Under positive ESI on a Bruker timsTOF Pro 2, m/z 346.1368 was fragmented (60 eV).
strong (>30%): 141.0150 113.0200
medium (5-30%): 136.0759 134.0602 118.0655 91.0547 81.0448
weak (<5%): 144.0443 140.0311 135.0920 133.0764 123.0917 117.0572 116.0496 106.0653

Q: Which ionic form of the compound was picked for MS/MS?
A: [M+H]+
Q: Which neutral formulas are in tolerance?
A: C18H17F2N3O2 (+1.9 ppm), C12H19N5O7 (+3.1 ppm), C13H23F3NO4P (-6.2 ppm); 67 CHNOPSFCl formulas within 10 ppm
Q: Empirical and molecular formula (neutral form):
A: C18H17F2N3O2
Q: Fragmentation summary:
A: 144.0443 C9H6NO+; 141.0150 C7H3F2O+; 134.0602 C8H8NO+; 118.0655 C8H8N+; 117.0572 C8H7N+; 113.0200 C6H3F2+; 91.0547 C7H7+; 81.0448 C4H5N2+
Q: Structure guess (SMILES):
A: CCNC(=O)N1CCc2ccc(NC(=O)c3ccc(F)c(F)c3)cc21
